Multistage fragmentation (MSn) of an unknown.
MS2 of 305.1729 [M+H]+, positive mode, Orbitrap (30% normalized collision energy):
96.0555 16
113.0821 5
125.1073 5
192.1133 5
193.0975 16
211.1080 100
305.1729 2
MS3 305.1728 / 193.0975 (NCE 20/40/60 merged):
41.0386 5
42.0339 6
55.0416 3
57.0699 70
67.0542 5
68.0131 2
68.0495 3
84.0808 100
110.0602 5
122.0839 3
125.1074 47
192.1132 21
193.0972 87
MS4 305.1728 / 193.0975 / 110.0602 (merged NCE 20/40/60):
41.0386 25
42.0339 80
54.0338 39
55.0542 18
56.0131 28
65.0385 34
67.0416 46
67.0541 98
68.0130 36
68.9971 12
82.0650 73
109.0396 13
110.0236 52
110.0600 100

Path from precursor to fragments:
C14H21N6O2+, minus C4H8N4 gives C10H13N2O2+
formula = C14H20N6O2
smiles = Cc1nc(C(C)(C)C)[nH]c(=O)c1C(=O)NC(C)c1ncn[nH]1
